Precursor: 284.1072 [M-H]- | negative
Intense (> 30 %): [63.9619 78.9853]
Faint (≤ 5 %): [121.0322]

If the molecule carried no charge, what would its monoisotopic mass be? 285.1147
Possible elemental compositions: C12H19N3O3S (-0.8 ppm), C10H13F2N7O (-1.7 ppm), C9H17F2N3O5 (+3.0 ppm), C20H15NO (-3.1 ppm), C14H20ClNO3 (+4.6 ppm); 14 CHNOPSFCl formulas within 5 ppm
Top-ranked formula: C12H19N3O3S
Any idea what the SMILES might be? CC(C)S(=O)(=O)CC(=O)Nc1c2c(nn1C)CCC2
Instrument: Orbitrap ID-X
Energy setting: NCE 60
